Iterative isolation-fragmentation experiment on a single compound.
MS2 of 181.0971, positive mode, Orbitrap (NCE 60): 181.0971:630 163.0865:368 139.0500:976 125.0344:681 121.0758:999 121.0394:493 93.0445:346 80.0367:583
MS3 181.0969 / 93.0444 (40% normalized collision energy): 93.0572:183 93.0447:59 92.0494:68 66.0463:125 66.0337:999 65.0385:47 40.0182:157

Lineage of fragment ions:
C9H13N2O2+, minus C4H8O2 gives C5H5N2+
1. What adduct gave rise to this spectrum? [M+H]+
2. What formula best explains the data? C9H12N2O2
3. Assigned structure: CC1CCCc2nc(C(=O)O)cn21
4. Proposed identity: 5-Methyl-5H,6H,7H,8H-imidazo[1,2-a]pyridine-2-carboxylic acid
